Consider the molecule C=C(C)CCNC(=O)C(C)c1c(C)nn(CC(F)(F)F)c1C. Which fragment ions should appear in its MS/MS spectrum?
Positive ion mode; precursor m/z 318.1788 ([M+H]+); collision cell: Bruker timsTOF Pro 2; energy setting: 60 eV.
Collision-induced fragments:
122.0839 228 C7H10N2+
124.0373 361
130.0466 238
135.0920 503 C8H11N2+
150.0532 787
165.0816 214 C9H10FN2+
185.0890 200 C9H11F2N2+
205.0950 999 C9H12F3N2+
